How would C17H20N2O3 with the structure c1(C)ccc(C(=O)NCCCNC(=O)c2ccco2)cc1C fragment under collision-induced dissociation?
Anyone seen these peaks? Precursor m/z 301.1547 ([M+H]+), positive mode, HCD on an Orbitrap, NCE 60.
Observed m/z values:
over 30% at m/z 105.069 [C8H9+] 133.064 [C9H9O+].
5 to 30% at m/z 79.054 95.012 [C5H3O2+] 118.065 [C8H8N+] 123.080 133.076.
up to 5% at m/z 69.033 [C4H5O+] 103.054 [C8H7+] 121.076 [C7H9N2+] 124.039 [C6H6NO2+].
